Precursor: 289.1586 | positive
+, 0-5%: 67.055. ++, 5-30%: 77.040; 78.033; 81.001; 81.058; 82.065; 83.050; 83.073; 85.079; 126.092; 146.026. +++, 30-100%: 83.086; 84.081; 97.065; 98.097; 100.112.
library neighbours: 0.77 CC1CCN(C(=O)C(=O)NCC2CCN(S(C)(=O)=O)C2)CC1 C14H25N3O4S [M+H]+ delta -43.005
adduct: [M+H]+
neutral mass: 288.1508
formula: C13H24N2O3S
precursor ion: C13H25N2O3S+
fragments: 100.112 C6H14N+; 98.097 C6H12N+; 97.065 C6H9O+; 84.081 C5H10N+; 83.086 C6H11+; 83.073 C5H9N+; 83.050 C5H7O+; 82.065 C5H8N+
smiles: CC1(C)CCN(C(=O)NCC2(CS(C)(=O)=O)CC2)C1
instrument: Bruker timsTOF Pro 2
collision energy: 60 eV
ccs: 167.2
